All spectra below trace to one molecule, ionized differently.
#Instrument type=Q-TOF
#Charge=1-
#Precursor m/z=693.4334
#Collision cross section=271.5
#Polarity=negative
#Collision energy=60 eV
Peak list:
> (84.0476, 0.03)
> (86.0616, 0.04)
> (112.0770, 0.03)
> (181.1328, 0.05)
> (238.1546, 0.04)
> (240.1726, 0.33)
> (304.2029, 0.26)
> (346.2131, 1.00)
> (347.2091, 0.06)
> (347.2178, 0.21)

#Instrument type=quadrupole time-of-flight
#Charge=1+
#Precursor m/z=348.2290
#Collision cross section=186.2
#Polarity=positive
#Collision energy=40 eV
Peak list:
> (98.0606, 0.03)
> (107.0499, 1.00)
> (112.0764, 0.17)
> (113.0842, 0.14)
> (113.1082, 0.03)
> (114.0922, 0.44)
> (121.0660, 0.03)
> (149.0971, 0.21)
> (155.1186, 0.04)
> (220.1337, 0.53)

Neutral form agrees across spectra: 347.2203 from 693.4334 as [2M-H]-, 347.2217 from 348.2290 as [M+H]+.
Formula: C19H29N3O3
Fragments: from the [2M-H]- precursor, 346.2131 C19H28N3O3-, 304.2029 C17H26N3O2-, 240.1726 C12H22N3O2-, 181.1328 C10H17N2O-, 86.0616 C4H8NO-
Smiles: CC(=O)N1CCN(CCNC(=O)C(C)(C)Cc2ccc(O)cc2)CC1
Name: N-[2-(4-acetylpiperazin-1-yl)ethyl]-3-(4-hydroxyphenyl)-2,2-dimethylpropanamide
